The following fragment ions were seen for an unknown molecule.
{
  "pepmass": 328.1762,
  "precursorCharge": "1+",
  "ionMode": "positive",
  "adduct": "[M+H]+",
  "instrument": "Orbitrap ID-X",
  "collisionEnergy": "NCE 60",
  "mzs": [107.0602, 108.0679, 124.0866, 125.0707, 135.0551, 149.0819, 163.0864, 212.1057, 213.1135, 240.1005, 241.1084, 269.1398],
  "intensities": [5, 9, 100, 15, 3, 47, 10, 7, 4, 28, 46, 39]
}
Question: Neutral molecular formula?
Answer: C17H21N5O2
Question: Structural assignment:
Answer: CCOc1ccc(NC(=NC(C)=O)Nc2nc(C)cc(C)n2)cc1
